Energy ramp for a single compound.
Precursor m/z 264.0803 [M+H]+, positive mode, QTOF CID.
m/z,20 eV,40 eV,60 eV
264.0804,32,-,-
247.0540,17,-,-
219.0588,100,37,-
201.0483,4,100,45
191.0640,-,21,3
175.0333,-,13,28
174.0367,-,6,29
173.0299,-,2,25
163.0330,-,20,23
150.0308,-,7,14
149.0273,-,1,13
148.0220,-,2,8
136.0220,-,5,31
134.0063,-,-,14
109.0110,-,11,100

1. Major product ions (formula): 247.0540 C12H11N2O2S+; 219.0588 C11H11N2OS+; 201.0483 C11H9N2S+; 191.0640 C10H11N2S+; 175.0333 C9H7N2S+; 174.0367 C10H8NS+; 173.0299 C10H7NS+; 163.0330 C8H7N2S+
2. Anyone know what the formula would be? C12H13N3O2S
3. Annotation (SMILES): n1c(N2CC(O)CC2C(N)=O)sc2ccccc12
